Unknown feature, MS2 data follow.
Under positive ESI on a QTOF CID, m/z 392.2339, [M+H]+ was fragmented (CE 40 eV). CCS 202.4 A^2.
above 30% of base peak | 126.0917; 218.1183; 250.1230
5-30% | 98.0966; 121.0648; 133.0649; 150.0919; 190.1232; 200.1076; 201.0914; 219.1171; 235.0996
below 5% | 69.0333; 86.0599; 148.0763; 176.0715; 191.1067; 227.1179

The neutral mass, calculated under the [M+H]+ assumption, is 392.2339 - 1.0073 = 391.2266 Da.
Even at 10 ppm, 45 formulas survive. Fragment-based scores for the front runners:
C16H31ClFN7O +0.9 ppm, 84%
C21H30FN3O3 -1.3 ppm, 77%
C24H29N3O2 +1.7 ppm, 100%
C22H34NO3P -2.6 ppm, 76%
C21H33N3O2S -7.0 ppm, 83%
Formula C24H29N3O2 matches the most product ion signal (+1.7 ppm, 12 rings plus double bonds).
Fragment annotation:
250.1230 C17H16NO+, loss of C7H14N2O
218.1183 C13H16NO2+, loss of C11H14N2
201.0914 C13H13O2+, loss of C11H17N3
200.1076 C13H14NO+, loss of C11H16N2O
150.0919 C9H12NO+, loss of C15H18N2O
133.0649 C9H9O+, loss of C15H21N3O
126.0917 C7H12NO+, loss of C17H18N2O
121.0648 C8H9O+, loss of C16H21N3O
98.0966 C6H12N+, loss of C18H18N2O2
Final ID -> CCC1NCCC1C(=O)NCC(c1ccc(OC)cc1)c1c[nH]c2ccccc12 | C24H29N3O2
